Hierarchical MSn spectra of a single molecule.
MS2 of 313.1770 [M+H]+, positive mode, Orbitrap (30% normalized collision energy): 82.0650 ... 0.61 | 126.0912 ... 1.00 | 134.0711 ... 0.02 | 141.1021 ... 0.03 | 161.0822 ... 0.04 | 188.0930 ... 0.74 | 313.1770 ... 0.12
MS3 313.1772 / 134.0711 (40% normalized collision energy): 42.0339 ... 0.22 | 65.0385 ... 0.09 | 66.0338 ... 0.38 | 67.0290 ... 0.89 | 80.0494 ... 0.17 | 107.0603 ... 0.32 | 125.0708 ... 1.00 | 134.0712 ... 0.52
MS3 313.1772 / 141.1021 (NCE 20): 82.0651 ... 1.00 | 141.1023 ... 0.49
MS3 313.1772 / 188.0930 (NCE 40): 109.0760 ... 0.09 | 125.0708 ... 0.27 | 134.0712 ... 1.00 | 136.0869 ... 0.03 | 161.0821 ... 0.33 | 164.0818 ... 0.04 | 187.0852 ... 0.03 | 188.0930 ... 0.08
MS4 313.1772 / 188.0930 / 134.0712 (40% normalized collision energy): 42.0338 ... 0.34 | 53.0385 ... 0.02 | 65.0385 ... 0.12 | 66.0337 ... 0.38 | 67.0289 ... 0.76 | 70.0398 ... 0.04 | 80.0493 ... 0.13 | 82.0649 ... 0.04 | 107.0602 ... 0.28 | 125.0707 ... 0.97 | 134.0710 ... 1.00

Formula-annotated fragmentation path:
C16H21N6O+, minus C9H13N3O gives C7H8N3+
C16H21N6O+, minus C7H11NO gives C9H10N5+, minus C2H2N2 gives C7H8N3+
formula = C16H20N6O
smiles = Cc1cc(C)n2ncc(-c3noc(CCC4CCNC4)n3)c2n1
